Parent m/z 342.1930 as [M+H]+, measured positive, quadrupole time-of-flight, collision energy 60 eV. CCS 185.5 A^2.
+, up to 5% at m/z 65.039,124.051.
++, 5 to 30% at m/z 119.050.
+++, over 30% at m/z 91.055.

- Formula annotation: C18H23N5O2
- What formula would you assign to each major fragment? 124.051 C5H6N3O+, 119.050 C8H7O+, 91.055 C7H7+
- Suggested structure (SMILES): Cc1ccccc1C(=O)NC1CCN(C(=O)Nc2cnn(C)c2)CC1
